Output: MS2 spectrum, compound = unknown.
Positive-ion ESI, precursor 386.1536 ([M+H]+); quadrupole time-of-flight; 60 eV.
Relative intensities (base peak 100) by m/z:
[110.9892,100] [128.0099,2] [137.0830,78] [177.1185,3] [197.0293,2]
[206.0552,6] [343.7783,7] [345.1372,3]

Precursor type [M+H]+; M(neutral) = 386.1536 - 1.0073 = 385.1463 Da.
Taking C20H23N3O3S from the 102 candidates at 10 ppm (+0.8 ppm error, RDBE 11).
Key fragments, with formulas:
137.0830 C8H11NO+, loss of C12H13N2O2S
110.9892 C5H3OS+, loss of C15H21N3O2
Substructures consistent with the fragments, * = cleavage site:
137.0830 *C1CCN(C(=O)C(*)C)CC1
110.9892 *C(=O)c1cccs1
Formula C20H23N3O3S - structure CC(NC(=O)c1cccs1)C(=O)N1CCC(C(=O)Nc2ccccc2)CC1.
